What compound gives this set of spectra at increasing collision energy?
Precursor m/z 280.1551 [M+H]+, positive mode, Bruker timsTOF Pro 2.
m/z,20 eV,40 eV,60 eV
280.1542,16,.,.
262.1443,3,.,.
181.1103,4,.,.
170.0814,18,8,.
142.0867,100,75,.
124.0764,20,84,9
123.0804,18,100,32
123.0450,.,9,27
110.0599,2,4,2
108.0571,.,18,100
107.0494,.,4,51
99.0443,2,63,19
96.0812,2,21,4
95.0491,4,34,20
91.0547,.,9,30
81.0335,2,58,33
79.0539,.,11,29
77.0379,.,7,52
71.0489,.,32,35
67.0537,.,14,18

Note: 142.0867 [C7H12NO2+] is the top peak at low CE, replaced by 108.0571 [C7H8O+] once the energy is high.
MS2 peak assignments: 170.0814 C8H12NO3+, 142.0867 C7H12NO2+, 124.0764 C7H10NO+, 123.0804 C8H11O+, 123.0450 C7H7O2+, 108.0571 C7H8O+, 107.0494 C7H7O+, 99.0443 C5H7O2+
Predicted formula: C15H21NO4
Structure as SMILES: CCc1ccc(C2COCCN2CC2CC2C(=O)O)o1
